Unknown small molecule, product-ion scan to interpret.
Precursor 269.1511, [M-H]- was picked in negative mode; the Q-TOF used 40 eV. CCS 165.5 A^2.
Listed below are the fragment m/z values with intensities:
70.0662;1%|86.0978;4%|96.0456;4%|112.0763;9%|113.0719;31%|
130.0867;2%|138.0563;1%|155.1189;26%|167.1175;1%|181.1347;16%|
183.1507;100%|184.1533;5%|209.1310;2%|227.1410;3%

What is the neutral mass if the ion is [M-H]-? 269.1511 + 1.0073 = 270.1584 Da.
Against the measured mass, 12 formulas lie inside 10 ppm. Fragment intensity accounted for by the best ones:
C13H22N2O4 +1.6 ppm, 98%
C14H18N6 -3.4 ppm, 95%
C11H19FN6O -7.6 ppm, 98%
Tied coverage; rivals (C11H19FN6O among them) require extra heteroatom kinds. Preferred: C13H22N2O4, +1.6 ppm, RDBE 4.
Fragments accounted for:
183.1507 C10H19N2O-, loss of C3H2O3
181.1347 C10H17N2O-, loss of C3H4O3
155.1189 C8H15N2O-, loss of C5H6O3
113.0719 C5H9N2O-, loss of C8H12O3
112.0763 C6H10NO-, loss of C7H11NO3
96.0456 C5H6NO-, loss of C8H15NO3
86.0978 C5H12N-, loss of C8H9NO4
For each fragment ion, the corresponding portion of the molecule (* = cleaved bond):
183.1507 *CCC(C)(C)NC(=O)C1CCCN1*
181.1347 *CCC(C)(C)NC(=O)C1CCCN1*
155.1189 *N1CCCC1C(=O)NC(*)(C)C
113.0719 *NC(=O)C1CCCN1*
The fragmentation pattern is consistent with CC(=O)N1CCCC1C(=O)NC(C)(C)CCC(=O)O, formula C13H22N2O4.
